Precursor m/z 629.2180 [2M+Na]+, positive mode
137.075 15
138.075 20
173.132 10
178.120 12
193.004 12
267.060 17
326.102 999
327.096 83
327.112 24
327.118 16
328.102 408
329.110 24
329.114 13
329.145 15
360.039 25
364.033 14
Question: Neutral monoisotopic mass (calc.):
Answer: 303.1138
Question: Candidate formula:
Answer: C16H18ClN3O
Question: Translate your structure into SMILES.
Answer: CCCc1cc(C(=O)NC2CC2c2ccc(Cl)cc2)[nH]n1
Question: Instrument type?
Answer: Bruker timsTOF Pro 2
Question: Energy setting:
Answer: 60 eV
Question: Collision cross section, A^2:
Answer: 256.9
